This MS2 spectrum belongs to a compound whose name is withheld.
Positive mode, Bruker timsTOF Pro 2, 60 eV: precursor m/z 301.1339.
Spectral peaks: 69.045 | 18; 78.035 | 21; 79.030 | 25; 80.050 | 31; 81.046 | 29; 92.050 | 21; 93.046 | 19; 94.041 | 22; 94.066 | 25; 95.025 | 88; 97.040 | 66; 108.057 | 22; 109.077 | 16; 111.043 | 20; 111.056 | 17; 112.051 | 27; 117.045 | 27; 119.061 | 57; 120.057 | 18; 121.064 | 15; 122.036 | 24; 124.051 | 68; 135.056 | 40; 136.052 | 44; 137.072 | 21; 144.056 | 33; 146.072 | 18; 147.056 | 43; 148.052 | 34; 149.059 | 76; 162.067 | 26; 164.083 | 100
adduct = [M+H]+
neutral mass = 300.1256
precursor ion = C12H21N4O3S+
fragments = 164.083 C8H10N3O+, 124.051 C5H6N3O+, 119.061 C7H7N2+, 97.040 C4H5N2O+, 95.025 C4H3N2O+
formula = C12H20N4O3S
smiles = CCNS(=O)(=O)C1CCN(c2nccnc2OCC)C1
